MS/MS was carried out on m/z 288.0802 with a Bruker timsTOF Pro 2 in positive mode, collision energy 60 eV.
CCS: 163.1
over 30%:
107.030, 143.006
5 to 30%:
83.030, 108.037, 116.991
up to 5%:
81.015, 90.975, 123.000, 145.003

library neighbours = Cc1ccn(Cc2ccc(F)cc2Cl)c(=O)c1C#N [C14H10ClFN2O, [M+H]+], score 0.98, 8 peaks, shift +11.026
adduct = [M+H]+
formula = C13H15ClFNO3
rdbe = 6
smiles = COC(=O)C1CN(Cc2cccc(Cl)c2F)CCO1
